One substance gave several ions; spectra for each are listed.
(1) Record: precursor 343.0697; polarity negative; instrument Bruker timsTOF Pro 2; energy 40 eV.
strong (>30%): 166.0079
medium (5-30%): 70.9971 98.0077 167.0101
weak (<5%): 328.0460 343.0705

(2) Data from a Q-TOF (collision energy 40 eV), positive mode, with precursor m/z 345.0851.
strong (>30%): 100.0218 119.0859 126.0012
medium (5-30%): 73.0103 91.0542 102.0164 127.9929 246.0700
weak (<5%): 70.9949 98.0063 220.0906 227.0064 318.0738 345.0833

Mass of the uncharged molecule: 344.0770 from 343.0697 as [M-H]-, 344.0778 from 345.0851 as [M+H]+.
Question: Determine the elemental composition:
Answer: C16H16N4OS2
Question: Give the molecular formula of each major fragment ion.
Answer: from the [M+H]+ precursor, 246.0700 C12H12N3OS+, 127.9929 C3H2N3OS+, 126.0012 C5H4NOS+, 119.0859 C9H11+, 100.0218 C4H6NS+
Question: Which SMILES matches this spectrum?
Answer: Cc1ncsc1C(=O)Nc1nnc(C(C)(C)c2ccccc2)s1
